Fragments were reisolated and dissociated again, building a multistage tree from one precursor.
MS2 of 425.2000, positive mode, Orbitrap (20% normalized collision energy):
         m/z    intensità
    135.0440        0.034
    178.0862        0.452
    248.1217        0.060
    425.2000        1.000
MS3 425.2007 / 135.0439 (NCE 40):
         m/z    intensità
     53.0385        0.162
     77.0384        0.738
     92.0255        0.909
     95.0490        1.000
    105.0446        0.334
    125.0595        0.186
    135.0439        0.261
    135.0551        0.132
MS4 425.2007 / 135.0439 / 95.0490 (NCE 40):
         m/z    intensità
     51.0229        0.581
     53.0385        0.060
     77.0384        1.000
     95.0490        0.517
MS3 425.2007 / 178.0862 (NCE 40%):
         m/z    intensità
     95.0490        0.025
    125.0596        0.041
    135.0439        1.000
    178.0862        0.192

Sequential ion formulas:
C23H29N4O2S+, minus C15H22N4S gives C8H7O2+, minus C2O gives C6H7O+
C23H29N4O2S+, minus C13H17N3S gives C10H12NO2+
1. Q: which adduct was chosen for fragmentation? [M+H]+
2. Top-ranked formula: C23H28N4O2S
3. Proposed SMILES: COc1ccc(C(=O)NCCN2CCN(c3nc4c(C)c(C)ccc4s3)CC2)cc1
